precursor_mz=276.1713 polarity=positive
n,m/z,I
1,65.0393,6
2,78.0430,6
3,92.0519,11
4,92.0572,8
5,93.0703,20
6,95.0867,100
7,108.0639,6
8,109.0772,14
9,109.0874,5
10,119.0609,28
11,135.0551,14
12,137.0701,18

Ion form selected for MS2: [M+H]+
State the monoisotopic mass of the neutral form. 275.1634
Elemental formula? C15H21N3O2
Formula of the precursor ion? C15H22N3O2+
Fragmentation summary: 137.0701 C7H9N2O+; 119.0609 C7H7N2+; 109.0772 C6H9N2+; 95.0867 C7H11+; 93.0703 C7H9+
Give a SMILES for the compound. O=C(NC(C1CC1)C1CC1)c1c[nH]nc1C1CCOC1
MS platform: Bruker timsTOF Pro 2
Energy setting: 40 eV
CCS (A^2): 166.6
